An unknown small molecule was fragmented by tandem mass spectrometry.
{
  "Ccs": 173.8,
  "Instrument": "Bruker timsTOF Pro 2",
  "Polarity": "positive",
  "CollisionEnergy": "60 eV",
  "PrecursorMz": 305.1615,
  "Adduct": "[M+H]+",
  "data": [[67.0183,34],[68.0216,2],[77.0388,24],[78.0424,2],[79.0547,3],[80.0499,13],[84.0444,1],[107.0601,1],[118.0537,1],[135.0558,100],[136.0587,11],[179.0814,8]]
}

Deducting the [M+H]+ adduct from the precursor gives 305.1615 - 1.0073 = 304.1542 Da.
Even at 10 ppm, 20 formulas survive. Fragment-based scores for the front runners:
C12H21FN4O4 -1.5 ppm, 45%
C15H20N4O3 +2.2 ppm, 99%
C9H21N8O2P +5.6 ppm, 99%
C13H17FN8 -5.9 ppm, 89%
C10H18F2N8O -9.7 ppm, 98%
Result: C15H20N4O3 (+2.2 ppm, RDBE 8). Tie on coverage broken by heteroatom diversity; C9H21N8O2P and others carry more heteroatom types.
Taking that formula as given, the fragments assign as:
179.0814 C9H11N2O2+, loss of C6H10N2O
135.0558 C7H7N2O+, loss of C8H14N2O2
80.0499 C5H6N+, loss of C10H15N3O3
67.0183 C4H3O+, loss of C11H18N4O2
Cleaved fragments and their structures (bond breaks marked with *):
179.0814 *C(=O)c1n[nH]c2c1CC(C)OC2C
All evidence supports C15H20N4O3 with the connectivity Cc1cc(CN(C)C(=O)c2n[nH]c3c2CC(C)OC3C)no1.
